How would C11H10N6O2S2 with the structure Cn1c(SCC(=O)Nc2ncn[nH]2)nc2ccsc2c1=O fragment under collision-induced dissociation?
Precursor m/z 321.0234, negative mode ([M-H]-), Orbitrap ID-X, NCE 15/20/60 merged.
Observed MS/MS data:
81.9750 ... 24
107.0230 ... 22
107.9906 ... 50
109.0148 ... 92
139.9625 ... 207
181.0067 ... 21
190.0181 ... 73
196.9837 ... 220
205.0177 ... 23
247.0395 ... 1000
321.0221 ... 94
